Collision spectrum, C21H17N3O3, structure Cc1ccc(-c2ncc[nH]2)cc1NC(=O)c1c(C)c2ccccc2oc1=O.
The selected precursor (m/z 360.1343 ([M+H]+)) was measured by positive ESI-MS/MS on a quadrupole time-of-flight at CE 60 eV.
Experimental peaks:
115.0549	999
187.0399	657
174.1035	358
103.0550	271
159.0451	202
89.0395	90
77.0396	90
157.0769	68
131.0518	57
132.0689	55
159.0802	53
156.0689	47
133.0768	43
130.0662	35
